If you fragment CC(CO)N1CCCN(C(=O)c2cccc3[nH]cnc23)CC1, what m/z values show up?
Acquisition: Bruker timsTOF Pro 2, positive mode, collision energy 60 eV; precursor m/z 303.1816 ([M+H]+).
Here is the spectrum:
117.045 100 C7H5N2+
145.042 59 C8H5N2O+
90.034 28
144.056 7 C8H6N3+
135.056 2
